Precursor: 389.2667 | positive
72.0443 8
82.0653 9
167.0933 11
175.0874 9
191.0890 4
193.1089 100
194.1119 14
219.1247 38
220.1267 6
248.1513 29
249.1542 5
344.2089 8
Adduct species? [M+H]+. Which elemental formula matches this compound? C20H32N6O2. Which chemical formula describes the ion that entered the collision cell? C20H33N6O2+. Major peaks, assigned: 344.2089 C18H26N5O2+, 248.1513 C12H18N5O+, 219.1247 C11H15N4O+, 193.1089 C9H13N4O+, 167.0933 C7H11N4O+, 82.0653 C5H8N+, 72.0443 C3H6NO+. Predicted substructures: amide, tertiary amine, piperazine. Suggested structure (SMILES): CN(C)C(=O)c1ccc(N2CCN(CC(=O)N(C)C3CCCCC3)CC2)nn1. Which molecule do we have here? 6-(4-{[cyclohexyl(methyl)carbamoyl]methyl}piperazin-1-yl)-N,N-dimethylpyridazine-3-carboxamide. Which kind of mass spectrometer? Bruker timsTOF Pro 2. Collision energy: 40 eV. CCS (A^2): 209.1.
